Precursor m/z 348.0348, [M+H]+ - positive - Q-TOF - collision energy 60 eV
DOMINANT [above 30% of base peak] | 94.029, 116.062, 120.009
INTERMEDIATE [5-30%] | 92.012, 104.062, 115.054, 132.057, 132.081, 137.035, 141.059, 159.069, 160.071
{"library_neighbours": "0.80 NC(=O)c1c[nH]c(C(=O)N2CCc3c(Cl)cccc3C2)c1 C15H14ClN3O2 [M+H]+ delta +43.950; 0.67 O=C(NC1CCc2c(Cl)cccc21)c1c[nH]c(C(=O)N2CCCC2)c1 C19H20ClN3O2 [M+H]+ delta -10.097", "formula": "C15H14BrN3O2", "precursor_ion": "C15H15BrN3O2+", "smiles": "c12c(Br)cccc1CN(C(=O)c1cc(C(N)=O)c[nH]1)CC2"}
